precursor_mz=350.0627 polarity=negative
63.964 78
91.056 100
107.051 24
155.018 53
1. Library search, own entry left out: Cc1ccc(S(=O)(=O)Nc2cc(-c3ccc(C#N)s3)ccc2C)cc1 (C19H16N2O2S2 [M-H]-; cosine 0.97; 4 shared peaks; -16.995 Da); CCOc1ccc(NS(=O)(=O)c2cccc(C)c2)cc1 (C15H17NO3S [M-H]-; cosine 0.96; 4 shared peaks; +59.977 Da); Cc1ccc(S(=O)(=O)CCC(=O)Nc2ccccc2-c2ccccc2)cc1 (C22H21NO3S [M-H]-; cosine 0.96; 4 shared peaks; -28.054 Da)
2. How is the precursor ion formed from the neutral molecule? [M-H]-
3. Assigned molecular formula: C17H18ClNO3S
4. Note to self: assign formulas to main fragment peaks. 155.018 C7H7O2S-; 91.056 C7H7-; 63.964 O2S-
5. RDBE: 9
6. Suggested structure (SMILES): Cc1ccc(S(=O)(=O)CCC(=O)Nc2cccc(Cl)c2C)cc1
7. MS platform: Bruker timsTOF Pro 2
8. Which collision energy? 60 eV
9. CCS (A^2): 171.8
